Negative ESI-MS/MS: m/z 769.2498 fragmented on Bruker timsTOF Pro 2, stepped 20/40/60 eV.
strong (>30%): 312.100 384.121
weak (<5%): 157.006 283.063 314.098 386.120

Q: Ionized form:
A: [2M-H]-
Q: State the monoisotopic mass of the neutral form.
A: 385.1292
Q: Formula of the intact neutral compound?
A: C18H24ClNO6
Q: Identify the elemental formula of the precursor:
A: C36H47Cl2N2O12-
Q: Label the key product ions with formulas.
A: 384.121 C18H23ClNO6-; 312.100 C15H19ClNO4-
Q: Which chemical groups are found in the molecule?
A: carboxylic acid, amide, methoxy, benzene ring, aryl chloride
Q: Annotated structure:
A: CCOc1c(Cl)cc(C(=O)N(CCC(=O)O)C2CCOCC2)cc1OC
Q: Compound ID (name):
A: 3-[1-(3-chloro-4-ethoxy-5-methoxyphenyl)-N-(oxan-4-yl)formamido]propanoic acid
